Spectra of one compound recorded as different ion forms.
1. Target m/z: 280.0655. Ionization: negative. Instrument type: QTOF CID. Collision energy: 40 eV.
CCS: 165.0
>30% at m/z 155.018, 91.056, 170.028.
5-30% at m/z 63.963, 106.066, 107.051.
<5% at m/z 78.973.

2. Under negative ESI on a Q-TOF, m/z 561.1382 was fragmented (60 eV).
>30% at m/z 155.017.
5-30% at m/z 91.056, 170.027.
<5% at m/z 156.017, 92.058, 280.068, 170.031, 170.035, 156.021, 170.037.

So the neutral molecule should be 281.0728 from 280.0655 as [M-H]-; 281.0727 from 561.1382 as [2M-H]-.
Q: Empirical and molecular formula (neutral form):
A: C13H15NO4S
Q: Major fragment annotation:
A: from the [2M-H]- precursor, 170.027 C7H8NO2S-; 155.017 C7H7O2S-; 91.056 C7H7-
Q: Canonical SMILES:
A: C#CCCC(NS(=O)(=O)c1ccc(C)cc1)C(=O)O
